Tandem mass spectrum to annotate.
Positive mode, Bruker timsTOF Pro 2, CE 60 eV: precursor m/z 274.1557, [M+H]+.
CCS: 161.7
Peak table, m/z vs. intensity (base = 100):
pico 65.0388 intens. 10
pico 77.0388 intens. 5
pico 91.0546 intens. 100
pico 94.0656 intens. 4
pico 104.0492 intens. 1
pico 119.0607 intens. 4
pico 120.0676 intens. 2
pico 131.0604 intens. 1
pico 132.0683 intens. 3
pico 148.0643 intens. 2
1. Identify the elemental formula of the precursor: C15H20N3O2+
2. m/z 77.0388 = C6H5+
3. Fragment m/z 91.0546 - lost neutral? C8H13N3O2
4. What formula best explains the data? C15H19N3O2
5. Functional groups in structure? methoxy; secondary amine; benzene ring; piperidine
6. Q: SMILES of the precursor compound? COc1ccccc1Cc1noc(C2CCNCC2)n1
7. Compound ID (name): 4-{3-[(2-methoxyphenyl)methyl]-1,2,4-oxadiazol-5-yl}piperidine
